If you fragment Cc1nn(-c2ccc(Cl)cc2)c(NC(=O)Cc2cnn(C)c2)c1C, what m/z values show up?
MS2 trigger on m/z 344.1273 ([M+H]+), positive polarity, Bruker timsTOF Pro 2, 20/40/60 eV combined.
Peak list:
# 30-100%
95.061 [C5H7N2+] 222.080 [C11H13ClN3+] 344.128 [C17H19ClN5O+]
# 5-30%
145.077 146.084 154.042 164.027 167.036
# 0-5%
111.000 [C6H4Cl+] 119.073 126.011 131.060 152.027 168.031 181.053 205.053 [C11H10ClN2+] 248.060 [C12H11ClN3O+]
